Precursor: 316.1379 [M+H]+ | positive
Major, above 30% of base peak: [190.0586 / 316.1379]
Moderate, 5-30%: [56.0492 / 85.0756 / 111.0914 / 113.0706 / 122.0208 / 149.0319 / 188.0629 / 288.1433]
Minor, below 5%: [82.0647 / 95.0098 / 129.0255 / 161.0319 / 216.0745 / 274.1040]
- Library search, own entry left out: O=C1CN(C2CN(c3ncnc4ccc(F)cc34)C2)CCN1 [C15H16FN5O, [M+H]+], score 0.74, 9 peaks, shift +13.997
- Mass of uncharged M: 315.1307
- Which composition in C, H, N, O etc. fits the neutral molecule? C13H16F3N5O
- Which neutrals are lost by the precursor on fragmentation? CO (carbon monoxide) to 288.1433
- What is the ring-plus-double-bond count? 7
- Elucidated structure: Cc1nc(N2CC(N3CCNC(=O)C3)C2)cc(C(F)(F)F)n1
- MS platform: Orbitrap ID-X
- Energy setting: NCE 20/45/60 merged
